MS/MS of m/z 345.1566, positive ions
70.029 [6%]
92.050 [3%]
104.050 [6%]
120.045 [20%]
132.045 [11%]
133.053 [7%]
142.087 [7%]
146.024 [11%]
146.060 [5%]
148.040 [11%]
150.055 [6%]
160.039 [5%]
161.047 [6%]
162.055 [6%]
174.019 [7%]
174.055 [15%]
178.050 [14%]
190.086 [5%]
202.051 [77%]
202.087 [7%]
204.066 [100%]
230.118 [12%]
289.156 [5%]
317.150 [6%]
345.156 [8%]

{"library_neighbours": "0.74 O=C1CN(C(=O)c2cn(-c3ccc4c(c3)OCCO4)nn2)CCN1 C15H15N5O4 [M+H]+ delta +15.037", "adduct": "[M+H]+", "neutral_mass": "344.1485", "candidate_formulas": "C17H20N4O4 (+2.5 ppm), C16H25ClN2O4 (-2.8 ppm), C14H21F5N2O2 (-8.7 ppm); 60 CHNOPSFCl formulas within 10 ppm", "formula": "C17H20N4O4", "fragments": "161.047 C7H5N4O+, 142.087 C7H12NO2+, 133.053 C6H5N4+, 92.050 C6H6N+, 70.029 C3H4NO+", "smiles": "CCC1CN(C(=O)c2cn(-c3ccc4c(c3)OCCO4)nn2)CCO1", "name": "4-[1-(2,3-dihydro-1,4-benzodioxin-6-yl)-1H-1,2,3-triazole-4-carbonyl]-2-ethylmorpholine", "instrument": "Bruker timsTOF Pro 2", "collision_energy": "stepped 20/40/60 eV", "ccs": "268.6"}
